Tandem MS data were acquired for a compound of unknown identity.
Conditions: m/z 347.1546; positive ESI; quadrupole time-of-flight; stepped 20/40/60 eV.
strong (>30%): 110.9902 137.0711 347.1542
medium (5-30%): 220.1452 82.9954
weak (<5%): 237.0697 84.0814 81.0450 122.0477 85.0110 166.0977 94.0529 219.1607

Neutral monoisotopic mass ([M+H]+): 347.1546 - 1.0073 = 346.1473 Da
69 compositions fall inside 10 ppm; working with C17H22N4O2S (+2.8 ppm; RDBE 9).
Reading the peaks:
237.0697 C11H13N2O2S+, loss of C6H10N2
220.1452 C12H18N3O+, loss of C5H5NOS
137.0711 C7H9N2O+, loss of C10H14N2OS
110.9902 C5H3OS+, loss of C12H20N4O
82.9954 C4H3S+, loss of C13H20N4O2
Q: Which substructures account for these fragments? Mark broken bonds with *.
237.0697 *C(=O)N1CCC(NC(=O)c2ccsc2)CC1
220.1452 *C1CCN(C(=O)c2cc(CC)nn2C)CC1
137.0711 *C(=O)c1cc(CC)nn1C
110.9902 *C(=O)c1ccsc1
Best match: CCc1cc(C(=O)N2CCC(NC(=O)c3ccsc3)CC2)n(C)n1 [C17H22N4O2S]
